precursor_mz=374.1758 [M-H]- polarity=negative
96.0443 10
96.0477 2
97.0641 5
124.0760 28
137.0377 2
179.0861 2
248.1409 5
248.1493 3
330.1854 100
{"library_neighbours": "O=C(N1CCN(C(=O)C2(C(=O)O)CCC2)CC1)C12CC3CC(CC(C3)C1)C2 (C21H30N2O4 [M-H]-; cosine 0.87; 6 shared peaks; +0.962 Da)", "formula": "C16H29N3O5S", "neutral_losses": "CO2 (carbon dioxide) to 330.1854", "smiles": "CCCN(CCC)S(=O)(=O)N1CCN(C(=O)C2(C(=O)O)CCC2)CC1", "instrument": "Bruker timsTOF Pro 2", "collision_energy": "stepped 20/40/60 eV", "ccs": "206.8"}
